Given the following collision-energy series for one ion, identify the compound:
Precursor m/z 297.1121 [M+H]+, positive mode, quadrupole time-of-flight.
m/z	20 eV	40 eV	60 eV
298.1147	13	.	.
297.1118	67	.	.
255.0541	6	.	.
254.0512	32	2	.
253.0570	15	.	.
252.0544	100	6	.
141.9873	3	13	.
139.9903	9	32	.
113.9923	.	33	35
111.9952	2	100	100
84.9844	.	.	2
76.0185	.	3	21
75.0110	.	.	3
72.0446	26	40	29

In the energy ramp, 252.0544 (C11H11ClN3O2+) starts as the base peak and 111.9952 (C5H3ClN+) ends as it.
- Give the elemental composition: C13H17ClN4O2
- Any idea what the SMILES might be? CN(C)C(=O)N1CCN(C(=O)c2cc(Cl)ccn2)CC1
